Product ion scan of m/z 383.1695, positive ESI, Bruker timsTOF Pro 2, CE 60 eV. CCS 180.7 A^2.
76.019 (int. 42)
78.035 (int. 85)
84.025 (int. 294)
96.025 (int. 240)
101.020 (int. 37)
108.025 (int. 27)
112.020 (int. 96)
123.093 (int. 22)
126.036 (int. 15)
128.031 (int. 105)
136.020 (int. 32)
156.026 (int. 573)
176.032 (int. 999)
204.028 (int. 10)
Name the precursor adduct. [M+H]+. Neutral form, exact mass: 382.1617. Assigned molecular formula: C18H21F3N4O2. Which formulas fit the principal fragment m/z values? 176.032 C7H5F3NO+; 101.020 C2H4F3O+. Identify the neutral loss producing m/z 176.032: C11H17N3O. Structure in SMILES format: CCn1cc(C2CCN(C(=O)c3ncccc3OCC(F)(F)F)CC2)cn1.
